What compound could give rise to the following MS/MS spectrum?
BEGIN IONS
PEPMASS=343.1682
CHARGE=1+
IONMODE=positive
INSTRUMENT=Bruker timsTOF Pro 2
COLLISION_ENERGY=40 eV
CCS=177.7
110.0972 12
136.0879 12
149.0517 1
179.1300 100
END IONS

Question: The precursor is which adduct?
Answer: [M+H]+
Question: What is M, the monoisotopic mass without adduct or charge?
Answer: 342.1604
Question: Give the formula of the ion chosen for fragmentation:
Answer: C17H20FN6O+
Question: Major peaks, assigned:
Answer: 110.0972 C7H12N+
Question: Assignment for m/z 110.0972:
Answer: C7H12N+
Question: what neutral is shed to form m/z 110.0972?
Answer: C10H8FN5O
Question: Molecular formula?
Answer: C17H19FN6O
Question: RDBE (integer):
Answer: 11
Question: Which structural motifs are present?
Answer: tertiary amine; benzene ring; piperidine; aryl fluoride
Question: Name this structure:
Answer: 1-{[3-(2-fluorophenyl)-1,2,4-oxadiazol-5-yl]methyl}-3-[(1H-1,2,4-triazol-1-yl)methyl]piperidine
Question: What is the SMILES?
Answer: Fc1ccccc1-c1noc(CN2CCCC(Cn3cncn3)C2)n1
